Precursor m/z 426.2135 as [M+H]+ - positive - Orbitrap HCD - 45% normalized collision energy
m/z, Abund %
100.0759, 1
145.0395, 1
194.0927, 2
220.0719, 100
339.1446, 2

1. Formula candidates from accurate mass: C22H27N5O4 (-0.2 ppm), C15H33ClN7O3P (-2.1 ppm), C17H36ClN5OS2 (+2.9 ppm); 48 CHNOPSFCl formulas within 5 ppm
2. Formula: C22H27N5O4
3. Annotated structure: Cn1c(=O)c2cc(C(=O)Nc3ccc(CCN4CCOCC4)cc3)n(C)c2n(C)c1=O
